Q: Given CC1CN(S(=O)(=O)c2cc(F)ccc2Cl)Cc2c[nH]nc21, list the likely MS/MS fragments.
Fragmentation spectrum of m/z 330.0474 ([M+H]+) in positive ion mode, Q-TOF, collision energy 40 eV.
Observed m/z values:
mz = [109.0765, 81.0454, 108.0686, 192.9526, 128.9905, 136.0871, 107.0607, 82.0660, 137.0945, 156.9965, 95.0616, 94.0658, 80.0501, 121.0764, 122.0718, 69.0453]
height = [1000, 508, 220, 57, 56, 55, 53, 52, 32, 31, 29, 28, 27, 26, 25, 23]
CCS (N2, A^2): 176.3
